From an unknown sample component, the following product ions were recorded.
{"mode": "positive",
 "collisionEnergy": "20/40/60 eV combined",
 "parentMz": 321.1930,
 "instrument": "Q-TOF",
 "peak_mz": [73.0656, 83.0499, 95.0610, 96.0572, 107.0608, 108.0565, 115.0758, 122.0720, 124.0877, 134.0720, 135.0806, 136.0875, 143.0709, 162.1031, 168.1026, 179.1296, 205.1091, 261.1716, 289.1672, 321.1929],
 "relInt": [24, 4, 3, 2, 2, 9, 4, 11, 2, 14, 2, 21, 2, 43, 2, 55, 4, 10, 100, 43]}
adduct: [M+H]+
formula: C16H24N4O3
smiles: n1ncccc1N1CCCN(C(=O)C(C)(C)CC(=O)OC)CC1
name: methyl 3,3-dimethyl-4-oxo-4-[4-(pyridazin-3-yl)-1,4-diazepan-1-yl]butanoate
